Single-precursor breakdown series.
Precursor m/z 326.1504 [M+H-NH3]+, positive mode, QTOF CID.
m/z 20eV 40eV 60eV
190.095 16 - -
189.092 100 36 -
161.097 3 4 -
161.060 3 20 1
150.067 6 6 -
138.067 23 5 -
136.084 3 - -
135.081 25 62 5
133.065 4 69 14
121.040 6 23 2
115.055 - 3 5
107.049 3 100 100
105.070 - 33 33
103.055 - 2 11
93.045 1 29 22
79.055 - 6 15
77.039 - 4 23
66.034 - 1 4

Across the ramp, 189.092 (C12H13O2+) is the base peak at the low end and 107.049 (C7H7O+) at the high end.
1. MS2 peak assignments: 189.092 C12H13O2+; 161.060 C10H9O2+; 138.067 C6H8N3O+; 135.081 C9H11O+; 133.065 C9H9O+; 121.040 C6H5N2O+; 107.049 C7H7O+; 105.070 C8H9+
2. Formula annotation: C18H22N4O3
3. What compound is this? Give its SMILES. CCOc1ccc(CC(CNC(=O)c2cnc(C)cn2)C(N)=O)cc1
4. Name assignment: 2-[(4-ethoxyphenyl)methyl]-3-[(5-methylpyrazin-2-yl)formamido]propanamide
